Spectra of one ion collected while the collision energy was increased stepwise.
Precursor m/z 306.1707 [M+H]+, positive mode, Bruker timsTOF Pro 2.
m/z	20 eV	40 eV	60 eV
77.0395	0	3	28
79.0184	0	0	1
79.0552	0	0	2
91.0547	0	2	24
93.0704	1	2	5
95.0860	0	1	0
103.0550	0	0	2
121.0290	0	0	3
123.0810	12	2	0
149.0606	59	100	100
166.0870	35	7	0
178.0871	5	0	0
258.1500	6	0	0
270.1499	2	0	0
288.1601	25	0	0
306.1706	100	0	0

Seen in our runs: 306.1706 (C17H24NO4+) tops the low-energy scan, 149.0606 (C9H9O2+) tops the high-energy scan.
Q: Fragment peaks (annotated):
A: 288.1601 C17H22NO3+, 166.0870 C9H12NO2+, 149.0606 C9H9O2+, 123.0810 C8H11O+, 91.0547 C7H7+, 77.0395 C6H5+
Q: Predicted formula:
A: C17H23NO4
Q: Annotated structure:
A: O=C(NC1CC(O)C12CCOCC2)c1occ2c1CCCC2
